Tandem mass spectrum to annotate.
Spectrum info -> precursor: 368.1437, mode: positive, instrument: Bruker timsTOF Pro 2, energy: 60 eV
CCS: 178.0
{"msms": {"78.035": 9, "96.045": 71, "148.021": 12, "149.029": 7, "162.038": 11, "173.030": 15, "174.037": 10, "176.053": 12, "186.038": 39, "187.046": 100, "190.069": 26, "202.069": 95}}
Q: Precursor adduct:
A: [M+H]+
Q: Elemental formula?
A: C20H21N3O2S
Q: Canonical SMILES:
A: O=C(CCn1ccccc1=O)N1CCCC(c2nc3ccccc3s2)C1
